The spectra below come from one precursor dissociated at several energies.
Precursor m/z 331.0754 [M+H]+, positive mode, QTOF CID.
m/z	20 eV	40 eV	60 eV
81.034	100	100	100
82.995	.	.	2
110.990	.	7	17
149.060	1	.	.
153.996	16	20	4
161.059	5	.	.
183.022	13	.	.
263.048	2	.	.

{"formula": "C16H14N2O4S", "smiles": "NC(=O)c1ccc(C(=O)N(Cc2ccco2)Cc2ccco2)s1"}
